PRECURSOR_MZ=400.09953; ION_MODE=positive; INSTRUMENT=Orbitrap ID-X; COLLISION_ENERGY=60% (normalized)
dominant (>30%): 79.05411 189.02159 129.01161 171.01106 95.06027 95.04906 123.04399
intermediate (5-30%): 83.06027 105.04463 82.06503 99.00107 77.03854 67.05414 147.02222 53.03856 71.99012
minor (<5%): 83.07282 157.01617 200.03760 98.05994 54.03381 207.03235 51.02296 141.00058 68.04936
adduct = [M+H]+
neutral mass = 399.0923
fragments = 171.01106 C7H7O3S+; 129.01161 C4H5N2OS+; 99.00107 C3H3N2S+; 95.04906 C6H7O+; 83.06027 C4H7N2+; 82.06503 C5H8N+; 79.05411 C6H7+; 77.03854 C6H5+
diagnostic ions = 77.03854 = phenyl
formula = C16H21N3O5S2
smiles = COc1ccccc1S(=O)(=O)N1CCC(S(=O)(=O)c2nccn2C)CC1
